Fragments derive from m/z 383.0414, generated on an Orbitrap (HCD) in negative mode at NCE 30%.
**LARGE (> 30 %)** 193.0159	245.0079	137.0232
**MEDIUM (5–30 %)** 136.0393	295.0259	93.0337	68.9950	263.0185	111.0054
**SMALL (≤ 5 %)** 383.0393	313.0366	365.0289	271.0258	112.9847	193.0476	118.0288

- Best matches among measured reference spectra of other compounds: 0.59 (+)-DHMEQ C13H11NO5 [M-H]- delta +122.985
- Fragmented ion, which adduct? [M-H]-
- Formula: C17H12ClF3N2O3
- Name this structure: [3-(4-chlorophenyl)-5-hydroxy-5-(trifluoromethyl)-4H-pyrazol-1-yl]-(2-hydroxyphenyl)methanone
- Structure, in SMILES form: O=C(c1ccccc1O)N1N=C(c2ccc(Cl)cc2)CC1(O)C(F)(F)F
